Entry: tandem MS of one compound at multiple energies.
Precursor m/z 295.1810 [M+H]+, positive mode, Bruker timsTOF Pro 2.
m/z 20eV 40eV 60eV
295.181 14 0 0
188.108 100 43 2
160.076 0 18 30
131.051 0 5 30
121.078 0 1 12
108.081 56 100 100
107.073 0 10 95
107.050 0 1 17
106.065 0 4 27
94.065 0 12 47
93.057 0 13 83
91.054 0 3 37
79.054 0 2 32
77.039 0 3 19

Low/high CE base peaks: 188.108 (C12H14NO+) / 108.081 (C7H10N+).
MS2 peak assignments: 188.108 C12H14NO+, 160.076 C10H10NO+, 131.051 C9H7O+, 121.078 C7H9N2+, 108.081 C7H10N+, 107.073 C7H9N+, 107.050 C7H7O+, 106.065 C7H8N+
Formula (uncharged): C19H22N2O
Write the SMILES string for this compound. Cc1cncc(CNC2CC3(CCC3)Oc3ccccc32)c1
